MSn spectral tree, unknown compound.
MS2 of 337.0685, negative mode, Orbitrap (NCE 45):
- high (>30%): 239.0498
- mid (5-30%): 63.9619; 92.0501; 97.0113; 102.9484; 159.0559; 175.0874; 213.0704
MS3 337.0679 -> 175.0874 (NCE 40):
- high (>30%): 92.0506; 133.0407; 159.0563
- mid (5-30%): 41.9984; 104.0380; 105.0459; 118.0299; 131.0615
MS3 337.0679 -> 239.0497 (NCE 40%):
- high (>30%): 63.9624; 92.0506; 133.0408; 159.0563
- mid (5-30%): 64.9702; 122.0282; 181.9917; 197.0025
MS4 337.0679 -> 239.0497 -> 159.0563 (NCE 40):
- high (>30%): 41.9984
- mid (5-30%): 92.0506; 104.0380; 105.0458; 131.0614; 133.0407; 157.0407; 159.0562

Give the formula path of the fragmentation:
C15H17N2O3S2- -(C5H6S)-> C10H11N2O3S-
Precursor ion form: [M-H]-. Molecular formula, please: C15H18N2O3S2. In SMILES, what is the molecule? CC(C)NS(=O)(=O)c1ccc(NC(=O)Cc2cccs2)cc1.
